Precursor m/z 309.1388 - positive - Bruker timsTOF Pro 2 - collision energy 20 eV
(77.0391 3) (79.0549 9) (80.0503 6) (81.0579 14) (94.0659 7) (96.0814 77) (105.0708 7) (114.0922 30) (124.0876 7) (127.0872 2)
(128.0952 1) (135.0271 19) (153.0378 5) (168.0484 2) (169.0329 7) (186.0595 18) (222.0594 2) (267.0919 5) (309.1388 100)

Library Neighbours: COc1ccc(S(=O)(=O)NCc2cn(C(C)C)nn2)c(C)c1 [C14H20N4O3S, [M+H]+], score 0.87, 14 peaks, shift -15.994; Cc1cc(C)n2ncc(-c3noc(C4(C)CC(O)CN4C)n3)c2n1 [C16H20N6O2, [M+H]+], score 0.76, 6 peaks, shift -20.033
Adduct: [M+H]+
Neutral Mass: 308.1307
Formula: C14H20N4O2S
Fragments: 186.0595 C8H12NO2S+, 124.0876 C6H10N3+, 79.0549 C6H7+
Smiles: CCc1ccccc1S(=O)(=O)NCc1cn(C(C)C)nn1
